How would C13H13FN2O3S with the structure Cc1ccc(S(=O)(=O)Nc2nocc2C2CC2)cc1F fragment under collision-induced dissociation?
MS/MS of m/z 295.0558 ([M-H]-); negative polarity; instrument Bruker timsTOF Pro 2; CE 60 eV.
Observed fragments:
63.9642:5 89.0396:100 109.0461:85 125.0404:4
Ion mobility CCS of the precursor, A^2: 166.4
